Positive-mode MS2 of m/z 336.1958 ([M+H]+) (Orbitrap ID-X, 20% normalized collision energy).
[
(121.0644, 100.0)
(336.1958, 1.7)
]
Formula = C22H25NO2
Fragments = 121.0644 C8H9O+
Diagnostic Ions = 121.0644 = methoxybenzyl
Groups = methoxy; secondary amine; benzene ring; furan
Smiles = COc1ccc(CNCCC(c2ccc(C)cc2)c2ccco2)cc1
